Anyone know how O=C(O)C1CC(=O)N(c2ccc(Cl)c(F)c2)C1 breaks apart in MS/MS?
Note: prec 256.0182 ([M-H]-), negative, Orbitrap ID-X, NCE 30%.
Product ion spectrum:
**above 30% of base peak** 99.0084 [C4H3O3-],144.0018 [C6H4ClFN-],212.0280 [C10H8ClFNO-]
**5-30%** 55.0185 [C3H3O-],67.0185 [C4H3O-],169.9810 [C7H2ClFNO-],226.0070 [C10H6ClFNO2-]
**below 5%** 256.0177 [C11H8ClFNO3-]
